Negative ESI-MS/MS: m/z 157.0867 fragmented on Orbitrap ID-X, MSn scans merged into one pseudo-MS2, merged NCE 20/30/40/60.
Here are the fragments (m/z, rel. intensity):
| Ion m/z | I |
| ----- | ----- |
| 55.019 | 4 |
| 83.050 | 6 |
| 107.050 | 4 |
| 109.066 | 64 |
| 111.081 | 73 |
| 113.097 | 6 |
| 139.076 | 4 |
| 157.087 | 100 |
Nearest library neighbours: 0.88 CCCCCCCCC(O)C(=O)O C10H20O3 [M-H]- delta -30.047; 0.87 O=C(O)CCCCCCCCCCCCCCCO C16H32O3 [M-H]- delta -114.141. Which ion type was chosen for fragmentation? [M-H]-. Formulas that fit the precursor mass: C8H14O3 (-2.0 ppm). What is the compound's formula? C8H14O3. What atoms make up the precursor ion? C8H13O3-. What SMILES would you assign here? O=C(O)CC1CCCCC1O.
